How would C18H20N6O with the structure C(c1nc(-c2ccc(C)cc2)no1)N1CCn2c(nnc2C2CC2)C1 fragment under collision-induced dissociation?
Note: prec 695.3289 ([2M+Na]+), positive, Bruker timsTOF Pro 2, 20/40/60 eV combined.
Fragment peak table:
<x>359.160 199.095</x>
<rel_int>1.000 0.099</rel_int>
